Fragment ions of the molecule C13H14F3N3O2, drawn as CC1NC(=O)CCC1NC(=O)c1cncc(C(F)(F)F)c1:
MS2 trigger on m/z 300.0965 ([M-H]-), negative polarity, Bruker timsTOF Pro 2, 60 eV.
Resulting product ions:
99.0053 Th / 79
106.0101 Th / 3 [C6HFN-]
119.0114 Th / 9
126.0155 Th / 4 [C6H2F2N-]
146.0223 Th / 100 [C6H3F3N-]
CCS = 165.5
